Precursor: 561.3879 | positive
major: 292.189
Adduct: [2M+Na]+
Neutral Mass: 269.1991
Formula: C15H27NO3
Rdbe: 3
Instrument: Bruker timsTOF Pro 2
Collision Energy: 60 eV
Ccs: 247.3
